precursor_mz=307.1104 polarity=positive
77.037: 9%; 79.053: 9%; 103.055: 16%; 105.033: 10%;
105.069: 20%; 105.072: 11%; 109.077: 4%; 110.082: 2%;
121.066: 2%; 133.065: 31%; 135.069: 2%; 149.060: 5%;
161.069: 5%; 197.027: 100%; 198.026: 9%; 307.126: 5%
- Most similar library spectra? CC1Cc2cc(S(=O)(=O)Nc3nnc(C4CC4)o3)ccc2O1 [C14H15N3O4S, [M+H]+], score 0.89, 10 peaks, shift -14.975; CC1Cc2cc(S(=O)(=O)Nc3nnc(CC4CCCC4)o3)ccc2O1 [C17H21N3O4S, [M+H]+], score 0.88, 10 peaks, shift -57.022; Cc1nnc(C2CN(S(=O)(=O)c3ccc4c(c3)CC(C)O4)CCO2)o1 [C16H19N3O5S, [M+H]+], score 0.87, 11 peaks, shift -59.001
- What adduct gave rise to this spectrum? [M+H]+
- Formulas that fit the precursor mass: C10H18F4N2O2S (+2.0 ppm), C15H18N2O3S (-2.3 ppm), C11H21ClF2O5 (-4.7 ppm), C10H21F3N2OS2 (-5.3 ppm), C10H16ClFN6O2 (+7.8 ppm); 50 CHNOPSFCl formulas within 10 ppm
- Top-ranked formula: C15H18N2O3S
- Exercise: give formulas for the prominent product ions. 198.026 C11H6N2S+, 197.027 C9H9O3S+, 133.065 C9H9O+, 105.069 C8H9+, 105.033 C7H5O+, 103.055 C8H7+, 79.053 C6H7+, 77.037 C6H5+
- Which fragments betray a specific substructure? 77.037 = phenyl
- Top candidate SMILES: CC1(C#N)CCN(S(=O)(=O)c2ccc3c(c2)CCCO3)C1
- Identify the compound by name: 1-(3,4-dihydro-2H-1-benzopyran-6-sulfonyl)-3-methylpyrrolidine-3-carbonitrile
- Instrument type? Bruker timsTOF Pro 2
- CE: stepped 20/40/60 eV
- CCS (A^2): 166.1
